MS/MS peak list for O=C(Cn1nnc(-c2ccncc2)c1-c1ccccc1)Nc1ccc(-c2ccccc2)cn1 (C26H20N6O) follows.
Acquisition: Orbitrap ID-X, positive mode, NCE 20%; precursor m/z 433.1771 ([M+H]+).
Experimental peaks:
170.084=10 C11H10N2+ | 171.092=8 C11H11N2+ | 180.081=13 | 183.092=4 C12H11N2+ | 197.071=5 C12H9N2O+ | 207.092=4 | 209.107=4 | 211.087=100 C13H11N2O+ | 212.095=12 C13H12N2O+ | 226.098=6 | 235.087=7 | 263.093=2 C15H11N4O+ | 283.123=9 | 284.119=2 | 405.171=3 | 433.177=20 C26H21N6O+
